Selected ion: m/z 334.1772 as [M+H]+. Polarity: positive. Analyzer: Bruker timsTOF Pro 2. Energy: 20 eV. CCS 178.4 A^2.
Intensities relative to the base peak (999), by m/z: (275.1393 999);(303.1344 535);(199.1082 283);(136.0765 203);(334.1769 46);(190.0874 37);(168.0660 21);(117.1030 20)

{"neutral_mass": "333.1689", "precursor_ion": "C17H24N3O4+", "neutral_losses": "CH5N (methylamine) to 303.1344", "formula": "C17H23N3O4", "rdbe": "8", "smiles": "CCN(CC(=O)NC)C(=O)C1CC(=O)N(c2ccc(OC)cc2)C1", "name": "2-{N-ethyl-1-[1-(4-methoxyphenyl)-5-oxopyrrolidin-3-yl]formamido}-N-methylacetamide"}
